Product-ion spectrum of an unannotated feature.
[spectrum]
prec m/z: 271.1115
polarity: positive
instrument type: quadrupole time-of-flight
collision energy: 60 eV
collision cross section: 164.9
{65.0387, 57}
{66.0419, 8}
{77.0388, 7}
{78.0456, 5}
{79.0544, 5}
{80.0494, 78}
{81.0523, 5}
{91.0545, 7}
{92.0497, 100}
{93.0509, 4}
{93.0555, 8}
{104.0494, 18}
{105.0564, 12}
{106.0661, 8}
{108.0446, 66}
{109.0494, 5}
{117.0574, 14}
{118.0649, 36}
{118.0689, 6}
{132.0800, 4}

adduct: [M+H]+
neutral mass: 270.1038
formula: C12H18N2O3S
rdbe: 5
smiles: CCCC(=O)Nc1ccc(S(=O)(=O)N(C)C)cc1
